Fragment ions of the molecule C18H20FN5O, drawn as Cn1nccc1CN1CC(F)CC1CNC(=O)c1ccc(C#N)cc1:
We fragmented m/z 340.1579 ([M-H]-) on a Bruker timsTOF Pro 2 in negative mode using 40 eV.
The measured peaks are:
# peak_mz;RA;Annotation
102.0352;100;C7H4N-
145.0409;2;C8H5N2O-
158.0485;30;
171.0561;6;C10H7N2O-
320.1536;3;C18H18N5O-
CCS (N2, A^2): 183.3
